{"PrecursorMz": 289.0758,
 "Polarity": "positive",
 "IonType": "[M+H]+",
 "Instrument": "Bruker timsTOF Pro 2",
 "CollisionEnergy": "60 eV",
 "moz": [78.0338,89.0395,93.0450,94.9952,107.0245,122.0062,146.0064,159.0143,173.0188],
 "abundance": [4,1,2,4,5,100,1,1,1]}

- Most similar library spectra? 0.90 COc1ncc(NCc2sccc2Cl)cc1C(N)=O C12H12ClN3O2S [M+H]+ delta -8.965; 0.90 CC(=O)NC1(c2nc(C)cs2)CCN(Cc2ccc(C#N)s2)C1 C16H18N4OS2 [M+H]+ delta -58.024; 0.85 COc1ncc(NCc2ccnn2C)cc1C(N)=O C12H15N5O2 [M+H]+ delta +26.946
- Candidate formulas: C8H15F2N2O5P (-0.5 ppm), C13H12N4O2S (+1.5 ppm), C10H10F6N2O (-4.2 ppm), C10H11ClF2N6 (-5.7 ppm), C7H14F2N4O4S (-6.5 ppm); 50 CHNOPSFCl formulas within 10 ppm
- Which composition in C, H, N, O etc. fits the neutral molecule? C13H12N4O2S
- Loss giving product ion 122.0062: C7H9N3O2
- Inferred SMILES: COc1ncc(NCc2cc(C#N)cs2)cc1C(N)=O
